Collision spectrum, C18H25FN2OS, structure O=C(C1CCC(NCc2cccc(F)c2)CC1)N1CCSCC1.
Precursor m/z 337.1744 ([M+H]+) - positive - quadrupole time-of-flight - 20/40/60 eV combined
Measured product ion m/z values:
high (30-100%): m/z 81.0699 [C6H9+]	104.0530 [C4H10NS+]	109.0451 [C7H6F+]	234.1294 [C14H17FNO+]	337.1748 [C18H26FN2OS+]
mid (5-30%): m/z 76.0216 [C2H6NS+]	79.0543 [C6H7+]	83.0294	212.1107 [C11H18NOS+]
low (0-5%): m/z 77.0389 [C6H5+]	130.0325 [C5H8NOS+]
Collision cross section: 182.1
